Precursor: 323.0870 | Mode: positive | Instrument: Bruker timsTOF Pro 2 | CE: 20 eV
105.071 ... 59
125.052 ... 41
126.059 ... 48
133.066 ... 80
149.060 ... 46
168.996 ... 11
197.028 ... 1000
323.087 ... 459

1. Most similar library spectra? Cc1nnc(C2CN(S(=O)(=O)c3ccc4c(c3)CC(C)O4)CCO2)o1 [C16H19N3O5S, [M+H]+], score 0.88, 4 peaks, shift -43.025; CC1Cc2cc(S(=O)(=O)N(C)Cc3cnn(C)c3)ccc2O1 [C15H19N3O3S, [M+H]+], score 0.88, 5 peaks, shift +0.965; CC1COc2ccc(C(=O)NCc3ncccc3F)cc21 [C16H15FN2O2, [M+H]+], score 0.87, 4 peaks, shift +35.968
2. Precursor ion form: [M+H]+
3. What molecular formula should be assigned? C15H15FN2O3S
4. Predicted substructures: sulfonamide, benzene ring, pyridine, aryl fluoride
5. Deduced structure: CC1Cc2cccc(S(=O)(=O)N(C)c3ccc(F)cn3)c2O1
